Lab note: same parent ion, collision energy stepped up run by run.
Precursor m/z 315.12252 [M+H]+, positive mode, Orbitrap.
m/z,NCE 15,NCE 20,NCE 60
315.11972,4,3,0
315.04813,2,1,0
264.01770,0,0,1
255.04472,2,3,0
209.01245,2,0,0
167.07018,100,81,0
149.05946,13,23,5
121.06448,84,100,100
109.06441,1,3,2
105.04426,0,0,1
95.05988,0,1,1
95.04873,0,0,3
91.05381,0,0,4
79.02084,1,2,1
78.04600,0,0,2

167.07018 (C9H11O3+) is most intense at low collision energy but is overtaken by 121.06448 (C8H9O+) at high collision energy.
fragments	167.07018 C9H11O3+; 149.05946 C9H9O2+; 121.06448 C8H9O+
formula	C18H18O5
smiles	O(C)c1ccc(C(=O)COC(=O)Cc2ccc(OC)cc2)cc1
name	2-(4-methoxyphenyl)-2-oxoethyl (4-methoxyphenyl)acetate
